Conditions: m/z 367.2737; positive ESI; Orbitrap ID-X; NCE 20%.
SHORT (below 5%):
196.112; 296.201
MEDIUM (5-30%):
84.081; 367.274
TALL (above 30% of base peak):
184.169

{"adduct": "[M+H]+", "formula": "C24H34N2O", "fragments": "296.201 C20H26NO+; 196.112 C14H14N+; 184.169 C11H22NO+; 84.081 C5H10N+", "class": "Phenylmethylamines", "name": "bepridil", "smiles": "CC(C)COCC(CN(Cc1ccccc1)c1ccccc1)N1CCCC1"}
